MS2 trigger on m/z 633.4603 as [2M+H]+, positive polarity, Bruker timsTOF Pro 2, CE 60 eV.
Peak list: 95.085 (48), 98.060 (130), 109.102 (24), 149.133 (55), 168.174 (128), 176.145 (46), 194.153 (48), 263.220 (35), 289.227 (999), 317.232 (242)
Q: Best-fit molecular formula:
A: C18H28N4O
Q: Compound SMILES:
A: O=C(C1CCc2[nH]nnc2C1)N1CCCC1CCC1CCCC1
Q: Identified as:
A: 5-[2-(2-cyclopentylethyl)pyrrolidine-1-carbonyl]-4,5,6,7-tetrahydro-1H-1,2,3-benzotriazole
